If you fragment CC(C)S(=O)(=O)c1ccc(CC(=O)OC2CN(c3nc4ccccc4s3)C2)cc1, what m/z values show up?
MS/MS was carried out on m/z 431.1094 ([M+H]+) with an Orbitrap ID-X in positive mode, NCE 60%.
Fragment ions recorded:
high [above 30% of base peak]: m/z 189.0481 [C10H9N2S+]
mid [5-30%]: m/z 149.0292 / 162.0371 [C9H8NS+] / 163.0324 [C8H7N2S+]
low [below 5%]: m/z 107.0489 [C7H7O+] / 109.0105 [C6H5S+] / 130.0650 / 136.0214 [C7H6NS+] / 148.0214 [C8H6NS+] / 151.0323 [C7H7N2S+] / 187.0324 [C10H7N2S+] / 207.0588 [C10H11N2OS+]
